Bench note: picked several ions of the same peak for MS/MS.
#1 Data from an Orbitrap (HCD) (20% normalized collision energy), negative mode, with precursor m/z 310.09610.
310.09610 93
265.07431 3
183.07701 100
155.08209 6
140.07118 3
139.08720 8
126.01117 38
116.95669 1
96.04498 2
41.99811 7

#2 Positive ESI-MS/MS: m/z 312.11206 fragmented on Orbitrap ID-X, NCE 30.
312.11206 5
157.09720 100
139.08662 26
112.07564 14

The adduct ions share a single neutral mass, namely 311.1034 from 310.09610 as [M-H]-; 311.1048 from 312.11206 as [M+H]+.
Give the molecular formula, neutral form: C14H18ClN3O3
Which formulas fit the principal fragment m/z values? from the [M-H]- precursor, 183.07701 C8H11N2O3-; 155.08209 C7H11N2O2-; 139.08720 C7H11N2O-; 126.01117 C6H5ClN-; 41.99811 CNO-
Proposed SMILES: NC(=O)C1(O)CCCN(CC(=O)Nc2ccccc2Cl)C1
